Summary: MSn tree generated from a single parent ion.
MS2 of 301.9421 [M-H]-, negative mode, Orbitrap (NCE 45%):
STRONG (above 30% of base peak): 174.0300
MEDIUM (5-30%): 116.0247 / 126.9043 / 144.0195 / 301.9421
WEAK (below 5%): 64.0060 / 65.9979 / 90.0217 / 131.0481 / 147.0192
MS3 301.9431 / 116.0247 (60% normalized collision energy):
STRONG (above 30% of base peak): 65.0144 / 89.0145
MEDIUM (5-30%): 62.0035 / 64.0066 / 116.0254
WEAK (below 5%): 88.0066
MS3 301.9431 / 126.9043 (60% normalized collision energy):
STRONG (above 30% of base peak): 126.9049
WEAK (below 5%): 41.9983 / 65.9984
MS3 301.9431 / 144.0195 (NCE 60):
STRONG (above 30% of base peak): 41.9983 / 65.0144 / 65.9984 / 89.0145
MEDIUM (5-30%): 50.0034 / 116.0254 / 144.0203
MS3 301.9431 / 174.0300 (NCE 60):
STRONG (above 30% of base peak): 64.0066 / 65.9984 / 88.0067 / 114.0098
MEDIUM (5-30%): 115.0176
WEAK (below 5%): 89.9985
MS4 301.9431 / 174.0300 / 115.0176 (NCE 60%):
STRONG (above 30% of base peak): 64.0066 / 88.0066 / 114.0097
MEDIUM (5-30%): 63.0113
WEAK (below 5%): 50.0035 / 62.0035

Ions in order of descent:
C8H5IN3O2-, minus C2H3IO2 gives C6H2N3-
C8H5IN3O2-, minus C8H5N3O2 gives I-
C8H5IN3O2-, minus CH3IO gives C7H2N3O-
C8H5IN3O2-, minus HI gives C8H4N3O2-, minus C2H3O2 gives C6HN3-
formula	C8H6IN3O2
smiles	COC(=O)c1cnc2n[nH]c(I)c2c1
name	METHYL 3-IODO-1H-PYRAZOLO[3,4-B]PYRIDINE-5-CARBOXYLATE
